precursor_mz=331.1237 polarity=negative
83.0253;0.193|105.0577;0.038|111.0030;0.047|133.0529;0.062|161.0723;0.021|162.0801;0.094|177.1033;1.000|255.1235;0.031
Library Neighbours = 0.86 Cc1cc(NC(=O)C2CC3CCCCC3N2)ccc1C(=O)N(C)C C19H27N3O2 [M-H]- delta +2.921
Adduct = [M-H]-
Formula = C16H20N4O2S
Smiles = CC(=O)Nc1nc(CNc2ccc(C(=O)N(C)C)c(C)c2)cs1
Instrument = Bruker timsTOF Pro 2
Collision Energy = 40 eV
Ccs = 191.8
